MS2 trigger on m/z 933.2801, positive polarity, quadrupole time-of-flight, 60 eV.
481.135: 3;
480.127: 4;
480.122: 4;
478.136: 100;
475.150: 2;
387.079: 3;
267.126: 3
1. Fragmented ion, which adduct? [2M+Na]+
2. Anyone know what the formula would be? C22H25N5O2S2
3. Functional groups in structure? amide, thioether, benzene ring, morpholine, thiophene
4. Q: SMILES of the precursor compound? C1COCCN1c1nnc(SCC(=O)N2CCc3sccc3C2)n1Cc1ccccc1
